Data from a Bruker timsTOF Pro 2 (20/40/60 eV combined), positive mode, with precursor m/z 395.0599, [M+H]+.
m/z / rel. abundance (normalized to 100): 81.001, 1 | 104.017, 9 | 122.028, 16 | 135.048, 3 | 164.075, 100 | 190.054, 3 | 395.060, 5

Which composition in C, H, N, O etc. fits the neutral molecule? C15H20Cl2N2O4S
Can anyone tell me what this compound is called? N-[2-(3,4-dichlorophenoxy)ethyl]-7-methyl-1,1-dioxo-1lambda6,4-thiazepane-4-carboxamide
Annotation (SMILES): O(CCNC(=O)N1CCC(C)S(=O)(=O)CC1)c1ccc(Cl)c(Cl)c1
